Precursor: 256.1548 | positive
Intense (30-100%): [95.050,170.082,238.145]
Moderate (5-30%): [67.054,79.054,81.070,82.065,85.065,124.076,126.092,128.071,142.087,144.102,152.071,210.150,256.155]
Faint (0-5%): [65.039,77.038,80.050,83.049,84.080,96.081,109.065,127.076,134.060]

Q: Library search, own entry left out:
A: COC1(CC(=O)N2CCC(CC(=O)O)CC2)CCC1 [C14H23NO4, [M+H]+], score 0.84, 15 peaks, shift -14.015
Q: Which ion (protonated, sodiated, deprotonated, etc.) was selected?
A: [M+H]+
Q: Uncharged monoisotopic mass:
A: 255.1471
Q: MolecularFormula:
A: C13H21NO4
Q: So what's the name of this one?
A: 2-[1-(1-hydroxycyclopentanecarbonyl)piperidin-4-yl]acetic acid
Q: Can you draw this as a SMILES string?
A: OC1(C(=O)N2CCC(CC(=O)O)CC2)CCCC1
Q: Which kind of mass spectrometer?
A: Bruker timsTOF Pro 2
Q: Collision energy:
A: 20/40/60 eV combined
Q: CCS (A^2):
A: 158.8
